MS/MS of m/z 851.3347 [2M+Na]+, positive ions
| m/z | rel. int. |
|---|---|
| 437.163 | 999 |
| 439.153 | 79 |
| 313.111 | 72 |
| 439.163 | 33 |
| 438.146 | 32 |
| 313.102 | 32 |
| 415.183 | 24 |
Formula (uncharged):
C21H26N4O3S
Functional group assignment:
amide; benzene ring; morpholine; pyrrolidine; thiazole
Any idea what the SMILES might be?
CC1(C(N)=O)CCN(C(=O)Cc2sc(N3CCOCC3)nc2-c2ccccc2)C1
Structure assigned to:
3-methyl-1-{2-[2-(morpholin-4-yl)-4-phenyl-1,3-thiazol-5-yl]acetyl}pyrrolidine-3-carboxamide
MS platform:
Bruker timsTOF Pro 2
Energy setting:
60 eV
Collision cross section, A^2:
276.8
